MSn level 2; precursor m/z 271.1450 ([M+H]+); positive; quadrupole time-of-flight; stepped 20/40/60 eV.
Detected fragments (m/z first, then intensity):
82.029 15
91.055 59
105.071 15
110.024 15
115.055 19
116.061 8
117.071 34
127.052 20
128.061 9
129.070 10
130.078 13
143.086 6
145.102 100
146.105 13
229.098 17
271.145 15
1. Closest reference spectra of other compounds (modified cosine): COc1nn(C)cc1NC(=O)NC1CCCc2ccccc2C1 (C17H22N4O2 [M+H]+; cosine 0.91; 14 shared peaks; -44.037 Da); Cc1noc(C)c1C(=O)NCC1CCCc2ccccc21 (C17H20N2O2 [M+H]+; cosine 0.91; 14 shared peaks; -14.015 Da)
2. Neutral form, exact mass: 270.1368
3. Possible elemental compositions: C8H20ClFN6O (+2.3 ppm), C16H18N2O2 (+3.3 ppm), C11H18F4N2O (+8.1 ppm); 19 CHNOPSFCl formulas within 10 ppm
4. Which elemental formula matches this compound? C16H18N2O2
5. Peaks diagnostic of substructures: 91.055 = benzyl/tropylium
6. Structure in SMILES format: Cc1cc(C(=O)NC(Cc2ccccc2)C2CC2)on1
